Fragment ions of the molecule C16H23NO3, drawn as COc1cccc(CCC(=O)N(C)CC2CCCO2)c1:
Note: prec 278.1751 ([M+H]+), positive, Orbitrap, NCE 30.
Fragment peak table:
67.0539 2
85.0644 11
98.0961 4
116.1066 100
121.0645 8
135.0801 20
163.0752 4
278.1758 7
